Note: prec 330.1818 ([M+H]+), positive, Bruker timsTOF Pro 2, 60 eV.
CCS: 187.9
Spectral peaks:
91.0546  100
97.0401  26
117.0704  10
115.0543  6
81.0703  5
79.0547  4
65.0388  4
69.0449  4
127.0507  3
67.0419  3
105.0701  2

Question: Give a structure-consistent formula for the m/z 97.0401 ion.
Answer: C4H5N2O+
Question: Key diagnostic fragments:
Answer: 91.0546 = benzyl/tropylium
Question: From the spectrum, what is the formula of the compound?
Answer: C18H23N3O3
Question: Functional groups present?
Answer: amide, benzene ring
Question: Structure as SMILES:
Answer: Cc1noc(COCC(=O)NC2CCC(c3ccccc3)CC2)n1
